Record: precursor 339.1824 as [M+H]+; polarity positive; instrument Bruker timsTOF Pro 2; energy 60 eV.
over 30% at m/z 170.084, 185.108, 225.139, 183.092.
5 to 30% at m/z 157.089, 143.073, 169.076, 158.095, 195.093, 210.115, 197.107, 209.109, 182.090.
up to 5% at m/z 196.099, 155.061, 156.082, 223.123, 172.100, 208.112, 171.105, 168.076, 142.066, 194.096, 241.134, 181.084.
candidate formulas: C19H22N4O2 (+2.5 ppm), C18H27ClN2O2 (-2.9 ppm), C15H30O6S (-3.5 ppm), C11H27ClN8S (-4.9 ppm), C17H21F3N4 (+9.7 ppm); 38 CHNOPSFCl formulas within 10 ppm
formula: C19H22N4O2
rdbe: 11
groups: alcohol, benzene ring, pyridine, pyrrolidine, pyrazole
smiles: Cc1cnc2c(C)cccc2c1N1CC(O)C(Oc2cnn(C)c2)C1
name: (3R,4R)-1-(3,8-dimethylquinolin-4-yl)-4-[(1-methyl-1H-pyrazol-4-yl)oxy]pyrrolidin-3-ol
